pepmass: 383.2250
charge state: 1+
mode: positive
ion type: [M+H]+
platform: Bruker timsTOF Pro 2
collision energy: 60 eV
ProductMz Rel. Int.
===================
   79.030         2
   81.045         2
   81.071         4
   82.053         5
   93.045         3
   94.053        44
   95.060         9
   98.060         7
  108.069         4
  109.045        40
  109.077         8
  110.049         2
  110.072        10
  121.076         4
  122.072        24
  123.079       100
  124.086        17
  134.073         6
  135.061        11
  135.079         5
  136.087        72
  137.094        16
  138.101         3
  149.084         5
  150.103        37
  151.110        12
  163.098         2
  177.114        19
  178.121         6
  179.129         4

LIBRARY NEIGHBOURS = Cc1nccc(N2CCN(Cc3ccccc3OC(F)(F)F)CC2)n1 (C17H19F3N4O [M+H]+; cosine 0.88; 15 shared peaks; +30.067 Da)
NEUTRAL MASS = 382.2169
FORMULA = C22H27FN4O
FRAGMENTS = 136.087 C7H10N3+; 123.079 C8H11O+; 94.053 C5H6N2+
DIAGNOSTIC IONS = 109.045 = fluorobenzyl
GROUPS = amide; benzene ring; piperazine; pyrimidine; aryl fluoride
SMILES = Cc1nccc(N2CCN(C(=O)C3(c4cccc(F)c4)CCCCC3)CC2)n1
NAME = 4-{4-[1-(3-fluorophenyl)cyclohexanecarbonyl]piperazin-1-yl}-2-methylpyrimidine
